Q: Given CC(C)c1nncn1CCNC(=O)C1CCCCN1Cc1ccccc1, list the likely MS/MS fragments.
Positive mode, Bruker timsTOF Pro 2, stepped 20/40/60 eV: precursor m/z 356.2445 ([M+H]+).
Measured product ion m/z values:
91.0546 426 C7H7+
174.1284 999 C12H16N+
245.1655 101 C15H21N2O+
356.2453 122 C20H30N5O+
CCS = 184.2
